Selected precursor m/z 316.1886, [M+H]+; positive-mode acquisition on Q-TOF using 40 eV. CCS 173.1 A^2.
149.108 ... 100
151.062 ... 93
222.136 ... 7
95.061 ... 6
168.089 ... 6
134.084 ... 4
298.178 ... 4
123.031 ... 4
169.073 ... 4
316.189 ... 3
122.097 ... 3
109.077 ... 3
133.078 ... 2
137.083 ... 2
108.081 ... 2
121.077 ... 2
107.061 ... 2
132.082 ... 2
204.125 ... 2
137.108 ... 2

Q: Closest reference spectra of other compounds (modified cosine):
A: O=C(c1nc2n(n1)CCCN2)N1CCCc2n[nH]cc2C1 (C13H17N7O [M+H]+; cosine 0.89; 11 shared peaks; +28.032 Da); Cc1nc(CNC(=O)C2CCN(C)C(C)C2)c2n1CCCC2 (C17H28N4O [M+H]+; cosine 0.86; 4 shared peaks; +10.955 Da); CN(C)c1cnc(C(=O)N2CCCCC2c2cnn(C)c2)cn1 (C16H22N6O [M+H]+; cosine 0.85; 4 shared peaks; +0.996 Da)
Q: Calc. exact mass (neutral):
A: 315.1808
Q: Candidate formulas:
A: C15H21N7O (+1.8 ppm), C20H23F2N (+4.7 ppm), C11H27ClFN5O2 (-7.6 ppm); 21 CHNOPSFCl formulas within 10 ppm
Q: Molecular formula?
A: C15H21N7O
Q: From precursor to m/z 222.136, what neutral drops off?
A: C5H6N2
Q: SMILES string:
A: CC1(C)Cc2[nH]ncc2CN(C(=O)c2nc3n(n2)CCCN3)C1
